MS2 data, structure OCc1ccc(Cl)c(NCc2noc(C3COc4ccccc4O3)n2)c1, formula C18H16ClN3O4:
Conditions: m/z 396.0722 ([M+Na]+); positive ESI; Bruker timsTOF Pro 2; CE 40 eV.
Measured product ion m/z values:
134.0591 7 C8H8NO+
140.0228 12
140.0695 6
153.0328 13
170.0323 16
170.0383 100 C8H9ClNO+
171.0328 15
